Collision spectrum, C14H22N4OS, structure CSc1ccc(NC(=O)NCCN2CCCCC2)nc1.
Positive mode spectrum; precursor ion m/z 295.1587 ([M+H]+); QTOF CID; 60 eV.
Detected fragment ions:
[80.050, 17] [84.082, 15] [97.011, 100] [99.056, 34] [108.999, 60] [112.113, 85]
[124.022, 66] [126.025, 52] [141.049, 17] [152.005, 49] [155.119, 31] [167.028, 58]
CCS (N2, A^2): 173.8
